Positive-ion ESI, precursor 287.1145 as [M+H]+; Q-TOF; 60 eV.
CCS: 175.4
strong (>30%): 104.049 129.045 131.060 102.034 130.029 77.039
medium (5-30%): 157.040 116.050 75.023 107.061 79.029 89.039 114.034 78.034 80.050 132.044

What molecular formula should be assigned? C14H14N4O3
Label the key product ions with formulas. 130.029 C8H4NO+, 129.045 C8H5N2+, 104.049 C7H6N+, 102.034 C7H4N+, 77.039 C6H5+
If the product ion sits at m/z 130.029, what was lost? C6H11N3O2
Annotated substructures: carboxylic acid; amide; benzene ring
Annotation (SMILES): C=CCCC(=O)Nc1ccc(-n2cc(C(=O)O)nn2)cc1
